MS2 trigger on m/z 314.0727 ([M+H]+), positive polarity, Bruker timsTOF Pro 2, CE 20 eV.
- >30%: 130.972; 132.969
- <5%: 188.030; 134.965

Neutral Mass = 313.0652
Formula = C13H16ClN3O2S
Fragments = 188.030 C8H11ClNS+; 130.972 C5H4ClS+
Smiles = Cc1cc(NC(=O)C(C)N(C)Cc2ccc(Cl)s2)on1
